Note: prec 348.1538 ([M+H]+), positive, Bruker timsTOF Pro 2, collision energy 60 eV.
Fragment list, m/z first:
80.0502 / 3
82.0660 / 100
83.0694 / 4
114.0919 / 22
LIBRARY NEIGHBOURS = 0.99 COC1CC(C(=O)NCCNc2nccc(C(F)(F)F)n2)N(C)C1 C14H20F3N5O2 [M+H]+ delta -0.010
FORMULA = C15H20F3N3O3
SMILES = COC1CC(C(=O)NCCOc2ncccc2C(F)(F)F)N(C)C1
